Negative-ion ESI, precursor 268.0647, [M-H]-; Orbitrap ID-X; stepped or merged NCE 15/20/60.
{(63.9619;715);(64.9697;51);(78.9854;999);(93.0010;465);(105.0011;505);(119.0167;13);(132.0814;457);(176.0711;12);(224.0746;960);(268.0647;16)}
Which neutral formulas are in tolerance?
C10H17F2NOS2 (+0.1 ppm), C12H15NO4S (-0.8 ppm), C13H8FN5O (+2.6 ppm), C13H16FNS2 (+4.3 ppm); 10 CHNOPSFCl formulas within 5 ppm
Based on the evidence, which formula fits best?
C12H15NO4S
Assign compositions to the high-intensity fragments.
224.0746 C11H14NO2S-; 105.0011 C3H5O2S-; 93.0010 C2H5O2S-; 78.9854 CH3O2S-; 63.9619 O2S-
Structure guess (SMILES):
O=C(O)C(c1ccccc1)N1CCS(=O)(=O)CC1
